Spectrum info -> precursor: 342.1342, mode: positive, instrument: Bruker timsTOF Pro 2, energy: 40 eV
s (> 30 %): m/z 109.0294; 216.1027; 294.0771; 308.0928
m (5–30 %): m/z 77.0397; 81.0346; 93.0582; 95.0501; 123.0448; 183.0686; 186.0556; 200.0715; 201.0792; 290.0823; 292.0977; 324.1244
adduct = [M+H]+
candidate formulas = C12H19N7O3S (-0.2 ppm), C19H19NO5 (+1.8 ppm), C11H24ClN5O3S (-5.6 ppm), C13H28NO3PS2 (+6.2 ppm); 58 CHNOPSFCl formulas within 10 ppm
formula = C19H19NO5
fragments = 294.0771 C17H12NO4+; 216.1027 C13H14NO2+; 109.0294 C6H5O2+
smiles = c1cc(Oc2ccccc2OC)ccc1NC(=O)C1(C(=O)O)CC1C
